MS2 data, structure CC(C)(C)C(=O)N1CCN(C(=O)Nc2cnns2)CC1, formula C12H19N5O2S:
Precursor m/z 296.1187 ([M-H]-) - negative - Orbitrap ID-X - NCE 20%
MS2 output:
{41.998, 12} = CNO-, {57.975, 4}, {70.983, 25}, {97.970, 3}, {98.007, 3}, {140.005, 2}, {141.012, 9}, {225.106, 10}
{268.112, 70}, {296.118, 100} = C12H18N5O2S-
